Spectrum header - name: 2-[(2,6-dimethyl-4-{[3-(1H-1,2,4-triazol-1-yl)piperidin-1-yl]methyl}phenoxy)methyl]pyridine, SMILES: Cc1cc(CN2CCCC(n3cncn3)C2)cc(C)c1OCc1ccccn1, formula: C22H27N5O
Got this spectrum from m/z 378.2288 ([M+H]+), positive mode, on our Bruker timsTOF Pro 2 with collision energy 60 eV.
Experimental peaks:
65.040 4 C5H5+
92.050 100 C6H6N+
105.070 7 C8H9+
130.065 5 C9H8N+
131.073 4 C9H9N+
168.081 7 C12H10N+
182.097 13 C13H12N+
197.085 3
198.128 6 C14H16N+
210.092 12 C14H12NO+
211.099 15
226.124 3 C15H16NO+
Ion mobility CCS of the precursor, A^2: 184.1
